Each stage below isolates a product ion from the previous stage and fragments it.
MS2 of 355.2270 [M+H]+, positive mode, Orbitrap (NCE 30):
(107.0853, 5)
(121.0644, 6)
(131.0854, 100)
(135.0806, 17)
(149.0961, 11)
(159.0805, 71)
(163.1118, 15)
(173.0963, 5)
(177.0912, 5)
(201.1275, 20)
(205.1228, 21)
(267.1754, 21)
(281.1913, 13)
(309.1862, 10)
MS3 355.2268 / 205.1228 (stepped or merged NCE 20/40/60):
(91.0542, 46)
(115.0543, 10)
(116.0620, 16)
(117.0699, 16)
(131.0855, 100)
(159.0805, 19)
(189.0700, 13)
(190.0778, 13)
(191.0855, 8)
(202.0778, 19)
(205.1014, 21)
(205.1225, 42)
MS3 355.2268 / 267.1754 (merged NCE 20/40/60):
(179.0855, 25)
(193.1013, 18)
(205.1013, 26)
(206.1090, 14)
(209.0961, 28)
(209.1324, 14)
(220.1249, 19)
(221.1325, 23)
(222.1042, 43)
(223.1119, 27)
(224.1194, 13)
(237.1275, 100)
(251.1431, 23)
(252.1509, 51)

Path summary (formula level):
C23H31O3+, minus C10H14O gives C13H17O2+
C23H31O3+, minus C4H8O2 gives C19H23O+
FORMULA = C23H30O3
CLASS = Lipids and lipid-like molecules > Prenol lipids > Retinoids
NAME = etretinate
SMILES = C(=CC=C(C)C=Cc1c(C)cc(OC)c(C)c1C)C(C)=CC(=O)OCC
